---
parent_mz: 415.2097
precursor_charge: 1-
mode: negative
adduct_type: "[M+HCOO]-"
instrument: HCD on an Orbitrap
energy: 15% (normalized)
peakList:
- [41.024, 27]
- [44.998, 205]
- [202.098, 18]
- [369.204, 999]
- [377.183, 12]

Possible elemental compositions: C19H26N6O2 (-0.6 ppm), C18H36ClFO2S (+1.7 ppm), C24H28F2O (+1.8 ppm), C13H32Cl2N8 (-3.2 ppm), C16H27FN6O3 (-3.7 ppm); 26 CHNOPSFCl formulas within 5 ppm
Give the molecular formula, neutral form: C19H26N6O2
Connectivity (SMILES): Cc1nn(C)c(C)c1CC(=O)NC1CC(=O)N(C2CC2)C1c1ccnn1C
